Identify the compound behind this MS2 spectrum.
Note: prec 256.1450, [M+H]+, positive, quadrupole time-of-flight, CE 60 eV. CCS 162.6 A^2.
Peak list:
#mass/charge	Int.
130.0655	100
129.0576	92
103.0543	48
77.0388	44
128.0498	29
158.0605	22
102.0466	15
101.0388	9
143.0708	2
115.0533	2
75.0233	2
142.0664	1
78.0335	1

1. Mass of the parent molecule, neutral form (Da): 255.1372
2. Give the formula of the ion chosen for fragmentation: C15H18N3O+
3. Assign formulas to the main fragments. 130.0655 C9H8N+; 129.0576 C9H7N+; 77.0388 C6H5+
4. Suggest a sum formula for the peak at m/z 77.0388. C6H5+
5. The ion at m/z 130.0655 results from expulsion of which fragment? C6H10N2O
6. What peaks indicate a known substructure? 77.0388 = phenyl
7. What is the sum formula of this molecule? C15H17N3O
8. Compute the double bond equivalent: 9
9. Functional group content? amide; secondary amine; benzene ring; pyridine; piperazine
10. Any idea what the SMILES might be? c1ccnc2cccc(C(=O)N3CCNC(C)C3)c12
